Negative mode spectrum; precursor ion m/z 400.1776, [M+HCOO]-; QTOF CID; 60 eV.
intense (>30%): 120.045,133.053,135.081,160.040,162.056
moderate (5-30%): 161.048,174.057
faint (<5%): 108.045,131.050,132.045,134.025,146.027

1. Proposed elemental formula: C21H25NO4
2. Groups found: lactam; alcohol; benzene ring
3. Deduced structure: CC(C)c1ccccc1OCC(O)COc1ccc2c(c1)NC(=O)CC2
